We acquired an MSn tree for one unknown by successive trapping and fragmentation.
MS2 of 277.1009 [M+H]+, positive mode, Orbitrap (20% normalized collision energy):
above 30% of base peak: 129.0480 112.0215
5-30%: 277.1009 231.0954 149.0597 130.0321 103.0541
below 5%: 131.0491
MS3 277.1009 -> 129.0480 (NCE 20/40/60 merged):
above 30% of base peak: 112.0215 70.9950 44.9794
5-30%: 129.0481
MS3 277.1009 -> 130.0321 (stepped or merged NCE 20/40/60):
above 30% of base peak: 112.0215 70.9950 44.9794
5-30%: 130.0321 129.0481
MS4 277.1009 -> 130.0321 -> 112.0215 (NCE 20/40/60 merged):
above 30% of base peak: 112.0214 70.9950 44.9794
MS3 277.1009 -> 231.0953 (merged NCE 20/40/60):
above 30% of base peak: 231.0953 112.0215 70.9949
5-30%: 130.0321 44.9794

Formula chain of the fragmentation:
C14H17N2O2S+ -(C9H8O2)-> C5H9N2S+
C14H17N2O2S+ -(CH2O2)-> C13H15N2S+
formula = C14H16N2O2S
smiles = Cc1nc(CNC(C)(C(=O)O)c2ccccc2)cs1
